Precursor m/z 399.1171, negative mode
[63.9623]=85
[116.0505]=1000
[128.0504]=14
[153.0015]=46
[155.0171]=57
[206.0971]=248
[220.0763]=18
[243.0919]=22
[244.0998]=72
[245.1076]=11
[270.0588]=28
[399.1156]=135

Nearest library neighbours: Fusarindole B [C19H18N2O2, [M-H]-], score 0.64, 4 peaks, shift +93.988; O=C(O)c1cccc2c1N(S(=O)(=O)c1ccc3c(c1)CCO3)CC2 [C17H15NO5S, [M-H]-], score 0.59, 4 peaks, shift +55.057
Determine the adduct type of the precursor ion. [M-H]-
Formulas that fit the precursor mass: C24H20N2O2S (-0.4 ppm), C14H25ClN2O9 (-1.2 ppm), C19H23F2O5P (-1.9 ppm); 87 CHNOPSFCl formulas within 5 ppm
Formula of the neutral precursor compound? C24H20N2O2S
Annotated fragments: 206.0971 C15H12N-; 116.0505 C8H6N-; 63.9623 O2S-
Q: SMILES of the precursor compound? O=S(=O)(Cc1ccccc1)N1C=Cc2ccccc2C1c1c[nH]c2ccccc12
Identity: IBR2
Which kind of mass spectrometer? Orbitrap ID-X
CE: NCE 20%
